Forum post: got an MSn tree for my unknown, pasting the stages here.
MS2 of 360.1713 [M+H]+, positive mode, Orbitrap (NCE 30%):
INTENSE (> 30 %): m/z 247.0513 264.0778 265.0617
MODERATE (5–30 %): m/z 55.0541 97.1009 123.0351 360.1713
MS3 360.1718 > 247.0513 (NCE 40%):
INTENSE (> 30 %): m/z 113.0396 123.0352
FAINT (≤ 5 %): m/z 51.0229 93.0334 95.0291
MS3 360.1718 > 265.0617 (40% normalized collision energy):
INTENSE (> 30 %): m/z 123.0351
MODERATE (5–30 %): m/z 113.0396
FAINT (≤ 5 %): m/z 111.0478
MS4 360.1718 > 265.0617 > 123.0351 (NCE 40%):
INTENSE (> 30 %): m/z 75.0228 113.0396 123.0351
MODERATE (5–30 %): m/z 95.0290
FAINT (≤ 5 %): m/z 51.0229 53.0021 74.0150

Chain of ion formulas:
C19H23FN3O3+ -(C7H15N)-> C12H8FN2O3+
C19H23FN3O3+ -(C4H14FN)-> C15H9N2O3+
1. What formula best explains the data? C19H22FN3O3
2. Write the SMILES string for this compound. COc1cc(=O)n(-c2ccc(F)cc2)nc1C(=O)NC1CCCCCC1
